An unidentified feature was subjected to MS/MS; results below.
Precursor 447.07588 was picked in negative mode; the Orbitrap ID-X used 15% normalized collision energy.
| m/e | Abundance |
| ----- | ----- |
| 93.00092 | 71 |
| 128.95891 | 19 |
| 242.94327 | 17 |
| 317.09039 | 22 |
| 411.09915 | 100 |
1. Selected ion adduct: [M+Cl]-
2. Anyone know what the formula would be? C19H19F3N2O3S
3. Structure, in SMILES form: CCS(=O)(=O)N1CCCc2cc(NC(=O)c3ccccc3C(F)(F)F)ccc21
